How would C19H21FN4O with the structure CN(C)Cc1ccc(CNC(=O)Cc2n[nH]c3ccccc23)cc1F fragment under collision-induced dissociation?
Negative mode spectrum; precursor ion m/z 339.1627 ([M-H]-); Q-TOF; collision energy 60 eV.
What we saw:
101.0400|4; 102.0352|6; 117.0453|9; 130.0531|14; 131.0614|100
CCS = 189.1
